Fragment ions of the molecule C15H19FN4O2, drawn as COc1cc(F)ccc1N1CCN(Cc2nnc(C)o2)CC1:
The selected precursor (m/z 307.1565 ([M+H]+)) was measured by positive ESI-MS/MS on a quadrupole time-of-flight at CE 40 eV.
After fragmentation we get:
70.0662 | 180 = C4H8N+; 125.0404 | 28 = C7H6FO+; 139.0559 | 73 = C8H8FO+; 152.0512 | 266 = C8H7FNO+; 166.0669 | 23 = C9H9FNO+; 180.0825 | 323 = C10H11FNO+; 192.0827 | 28 = C11H11FNO+; 193.0782 | 82 = C10H10FN2O+; 195.0935 | 56 = C10H12FN2O+; 207.0935 | 38 = C11H12FN2O+; 208.1014 | 999 = C11H13FN2O+; 223.1249 | 232 = C12H16FN2O+
